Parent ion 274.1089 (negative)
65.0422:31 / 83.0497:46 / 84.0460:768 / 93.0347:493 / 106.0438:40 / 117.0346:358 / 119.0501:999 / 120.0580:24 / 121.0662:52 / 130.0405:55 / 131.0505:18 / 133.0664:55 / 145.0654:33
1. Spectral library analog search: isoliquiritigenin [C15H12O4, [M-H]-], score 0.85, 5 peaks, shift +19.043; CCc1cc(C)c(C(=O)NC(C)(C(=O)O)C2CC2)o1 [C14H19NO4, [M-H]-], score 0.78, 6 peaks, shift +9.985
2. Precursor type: [M-H]-
3. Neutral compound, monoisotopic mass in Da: 275.1158
4. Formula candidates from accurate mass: C15H17NO4 (+1.5 ppm), C13H22FNS2 (-5.8 ppm), C10H17F4NO3 (+6.3 ppm), C16H18FNS (+6.5 ppm); 18 CHNOPSFCl formulas within 10 ppm
5. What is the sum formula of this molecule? C15H17NO4
6. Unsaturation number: 8
7. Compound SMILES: CC(NC(=O)C1(C(=O)O)CC1)C1COc2ccccc21
8. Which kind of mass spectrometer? Bruker timsTOF Pro 2
9. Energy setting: 60 eV
10. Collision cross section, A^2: 168.1
